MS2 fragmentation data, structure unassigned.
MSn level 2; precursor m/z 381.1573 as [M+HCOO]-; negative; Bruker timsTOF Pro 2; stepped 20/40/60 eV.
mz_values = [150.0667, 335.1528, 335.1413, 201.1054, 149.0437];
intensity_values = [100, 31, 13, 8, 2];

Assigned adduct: [M+HCOO]-. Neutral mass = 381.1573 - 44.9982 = 336.1591 Da.
Elemental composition C19H20N4O2 (+1.4 ppm, RDBE 12), picked from 45 formulas within 10 ppm.
So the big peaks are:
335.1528 C19H19N4O2-, loss of formic acid from the adduct (CH2O2)
201.1054 C12H13N2O-, loss of C8H8N2O3
150.0667 C7H8N3O-, loss of C13H13NO3
Q: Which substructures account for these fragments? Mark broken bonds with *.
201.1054 *NCCc1coc(-c2ccc(C)cc2)n1
150.0667 *NC(=O)NCc1cccnc1
Our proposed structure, N(CCc1coc(-c2ccc(C)cc2)n1)C(=O)NCc1cccnc1, matches the formula C19H20N4O2.
